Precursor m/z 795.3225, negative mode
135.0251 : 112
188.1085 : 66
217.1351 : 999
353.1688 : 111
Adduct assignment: [2M-H]-
Neutral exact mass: 398.1642
Which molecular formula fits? C22H23FN2O4
Precursor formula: C44H45F2N4O8-
Structure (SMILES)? O=C(NC(C(=O)O)c1ccccc1)C1CCCN(C(=O)Cc2ccc(F)cc2)C1
MS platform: Bruker timsTOF Pro 2
Which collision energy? 60 eV
CCS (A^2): 273.6
